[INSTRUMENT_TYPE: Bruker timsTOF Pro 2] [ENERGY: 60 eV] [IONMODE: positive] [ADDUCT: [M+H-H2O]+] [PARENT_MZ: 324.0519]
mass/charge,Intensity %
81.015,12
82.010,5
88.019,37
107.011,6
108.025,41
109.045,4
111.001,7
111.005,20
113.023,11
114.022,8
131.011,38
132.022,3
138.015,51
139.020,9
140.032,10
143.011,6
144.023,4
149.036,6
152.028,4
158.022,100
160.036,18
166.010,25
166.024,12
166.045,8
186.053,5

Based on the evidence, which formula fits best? C12H14F3NO5S
Assigned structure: COC(C)CS(=O)(=O)Nc1ccc(C(=O)O)c(C(F)(F)F)c1
